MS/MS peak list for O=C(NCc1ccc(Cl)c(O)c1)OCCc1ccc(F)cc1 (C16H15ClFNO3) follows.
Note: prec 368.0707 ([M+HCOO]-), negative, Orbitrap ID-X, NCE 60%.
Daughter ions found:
Low abundance, up to 5%: [44.9977 [CHO2-], 118.0293 [C7H4NO-]]
Less abundant, 5 to 30%: [41.9980 [CNO-], 121.0289, 156.0215 [C7H7ClNO-], 164.0346 [C8H6NO3-], 182.0006 [C8H5ClNO2-]]
Abundant, over 30%: [120.0449 [C7H6NO-], 146.0240 [C8H4NO2-]]
